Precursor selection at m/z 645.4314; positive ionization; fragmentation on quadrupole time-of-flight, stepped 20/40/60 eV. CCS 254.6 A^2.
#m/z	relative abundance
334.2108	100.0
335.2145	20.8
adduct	[2M+Na]+
formula	C16H29N3O3
fragments	334.2108 C16H29N3NaO3+
